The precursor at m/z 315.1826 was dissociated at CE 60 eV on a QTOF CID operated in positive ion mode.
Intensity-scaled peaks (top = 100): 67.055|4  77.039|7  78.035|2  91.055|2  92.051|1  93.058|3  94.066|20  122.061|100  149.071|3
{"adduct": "[M+H]+", "formula": "C17H22N4O2", "smiles": "n1(C)c(C)ccc1C(=O)N1CCC2(CC1)CC2c1nnc(C)o1"}
